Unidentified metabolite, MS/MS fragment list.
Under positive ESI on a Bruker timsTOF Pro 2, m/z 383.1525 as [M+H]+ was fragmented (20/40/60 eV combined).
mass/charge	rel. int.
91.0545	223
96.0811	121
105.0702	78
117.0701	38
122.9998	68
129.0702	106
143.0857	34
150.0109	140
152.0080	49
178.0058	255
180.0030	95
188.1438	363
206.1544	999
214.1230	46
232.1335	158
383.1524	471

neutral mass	382.1448
precursor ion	C22H24ClN2O2+
fragments	232.1335 C14H18NO2+; 206.1544 C13H20NO+; 188.1438 C13H18N+; 178.0058 C9H5ClNO+; 91.0545 C7H7+
diagnostic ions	91.0545 = benzyl/tropylium
formula	C22H23ClN2O2
rdbe	12
groups	amide, alcohol, benzene ring, indole, piperidine, aryl chloride
smiles	O=C(c1[nH]c2ccccc2c1Cl)N1CCCC(CO)(Cc2ccccc2)C1
